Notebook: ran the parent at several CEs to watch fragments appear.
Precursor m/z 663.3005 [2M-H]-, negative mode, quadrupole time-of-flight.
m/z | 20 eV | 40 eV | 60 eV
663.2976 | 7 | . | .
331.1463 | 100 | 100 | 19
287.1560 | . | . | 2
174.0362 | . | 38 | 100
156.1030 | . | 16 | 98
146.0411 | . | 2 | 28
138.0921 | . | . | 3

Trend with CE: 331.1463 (C18H20FN2O3-) dominant early, 174.0362 (C10H5FNO-) dominant late.
Q: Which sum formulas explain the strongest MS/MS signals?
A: 331.1463 C18H20FN2O3-; 174.0362 C10H5FNO-; 156.1030 C8H14NO2-; 146.0411 C9H5FN-
Q: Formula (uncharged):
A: C18H21FN2O3
Q: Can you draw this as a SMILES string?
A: O=C(O)CCC1CCCCN1C(=O)Cc1c[nH]c2cc(F)ccc12
